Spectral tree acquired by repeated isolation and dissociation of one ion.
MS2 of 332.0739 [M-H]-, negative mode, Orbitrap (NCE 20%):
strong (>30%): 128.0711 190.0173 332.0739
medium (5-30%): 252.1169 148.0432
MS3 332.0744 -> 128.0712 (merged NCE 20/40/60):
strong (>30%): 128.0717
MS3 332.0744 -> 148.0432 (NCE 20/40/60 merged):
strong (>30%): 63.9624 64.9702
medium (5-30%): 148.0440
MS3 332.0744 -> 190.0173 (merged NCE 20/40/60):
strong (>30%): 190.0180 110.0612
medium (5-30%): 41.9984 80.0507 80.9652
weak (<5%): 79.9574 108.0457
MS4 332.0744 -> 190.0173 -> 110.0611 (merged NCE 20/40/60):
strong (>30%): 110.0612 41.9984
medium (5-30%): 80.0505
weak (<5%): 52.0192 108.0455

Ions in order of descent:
C12H18N3O4S2- -(C6H8N2O2S2)-> C6H10NO2-
C12H18N3O4S2- -(C7H8N2O2S)-> C5H10NO2S-
C12H18N3O4S2- -(C6H10N2S)-> C6H8NO4S- -(O3S)-> C6H8NO-
{"formula": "C12H19N3O4S2", "smiles": "Cc1csc(C(C)NS(=O)(=O)N2CCCC(C(=O)O)C2)n1"}
